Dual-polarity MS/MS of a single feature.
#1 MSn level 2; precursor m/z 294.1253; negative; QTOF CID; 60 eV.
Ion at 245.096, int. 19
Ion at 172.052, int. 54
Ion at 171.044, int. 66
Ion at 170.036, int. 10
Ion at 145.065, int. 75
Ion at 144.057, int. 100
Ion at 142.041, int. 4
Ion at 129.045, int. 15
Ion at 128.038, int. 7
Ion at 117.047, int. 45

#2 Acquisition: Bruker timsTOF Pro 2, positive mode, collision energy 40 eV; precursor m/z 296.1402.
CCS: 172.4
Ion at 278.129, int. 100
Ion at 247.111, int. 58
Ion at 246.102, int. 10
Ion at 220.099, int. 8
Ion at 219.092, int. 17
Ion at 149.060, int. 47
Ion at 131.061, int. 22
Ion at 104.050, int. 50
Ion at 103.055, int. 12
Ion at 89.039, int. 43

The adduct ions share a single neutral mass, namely 295.1326 from 294.1253 as [M-H]-; 295.1329 from 296.1402 as [M+H]+.
Question: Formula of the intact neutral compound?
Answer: C17H17N3O2
Question: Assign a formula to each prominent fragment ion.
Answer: from the [M+H]+ precursor, 278.129 C17H16N3O+; 247.111 C16H13N3+; 149.060 C9H9O2+; 104.050 C7H6N+; 89.039 C7H5+
Question: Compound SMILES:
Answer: O=C(Nc1ccc(C)c2cn[nH]c12)c1ccc(COC)cc1
